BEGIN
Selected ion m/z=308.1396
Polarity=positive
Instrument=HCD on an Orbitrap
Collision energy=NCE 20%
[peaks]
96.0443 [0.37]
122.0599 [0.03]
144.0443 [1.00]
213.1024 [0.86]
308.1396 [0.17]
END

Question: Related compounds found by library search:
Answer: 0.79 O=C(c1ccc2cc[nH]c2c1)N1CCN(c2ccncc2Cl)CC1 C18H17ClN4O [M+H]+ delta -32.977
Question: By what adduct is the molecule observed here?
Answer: [M+H]+
Question: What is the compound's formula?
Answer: C18H17N3O2
Question: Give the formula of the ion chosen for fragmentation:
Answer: C18H18N3O2+
Question: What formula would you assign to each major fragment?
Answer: 213.1024 C13H13N2O+; 144.0443 C9H6NO+; 96.0443 C5H6NO+
Question: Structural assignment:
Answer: C1C(Oc2ccncc2)CCN1C(=O)c1cc2ccccn2c1
